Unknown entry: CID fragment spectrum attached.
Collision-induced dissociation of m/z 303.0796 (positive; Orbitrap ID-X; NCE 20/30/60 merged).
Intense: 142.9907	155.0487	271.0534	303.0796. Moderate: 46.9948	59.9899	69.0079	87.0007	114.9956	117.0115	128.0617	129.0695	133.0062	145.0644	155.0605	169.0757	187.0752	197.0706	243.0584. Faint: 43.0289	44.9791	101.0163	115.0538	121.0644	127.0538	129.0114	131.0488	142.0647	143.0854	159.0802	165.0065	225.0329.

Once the [M+H]+ adduct is accounted for, M = 303.0796 - 1.0073 = 302.0723 Da.
Within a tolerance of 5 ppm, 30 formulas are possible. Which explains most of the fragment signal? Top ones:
C15H14N2O3S -0.6 ppm, 100%
C10H15ClN6OS +2.2 ppm, 90%
C9H15N6O2PS +2.8 ppm, 88%
C8H11FN8O2S +4.5 ppm, 88%
m/z 169.0757: C11H9N2+ (C15H14N2O3S); unassigned (C10H15ClN6OS).
Looks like C15H14N2O3S is the answer: fragments fit, -0.6 ppm, RDBE 10.
With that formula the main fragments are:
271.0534 C14H11N2O2S+, loss of methanol (CH4O)
197.0706 C12H9N2O+, loss of C3H6O2S
187.0752 C12H11O2+, loss of C3H4N2OS
155.0605 C10H7N2+, loss of C5H8O3S
145.0644 C10H9O+, loss of C5H6N2O2S
129.0695 C10H9+, loss of C5H6N2O3S
128.0617 C10H8+, loss of C5H7N2O3S
117.0115 C3H5N2OS+, loss of C12H10O2
69.0079 C2HN2O+, loss of C13H14O2S
Portions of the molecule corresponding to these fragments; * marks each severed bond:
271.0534 *C(=O)C1=C(C)N=C2SCC(=O)N2C1c1ccccc1
187.0752 *C(C)=C(C(=O)OC)C(*)c1ccccc1
117.0115 *N=C1SCC(=O)N1*
Output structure COC(=O)C1=C(C)N=C2SCC(=O)N2C1c1ccccc1, formula C15H14N2O3S.
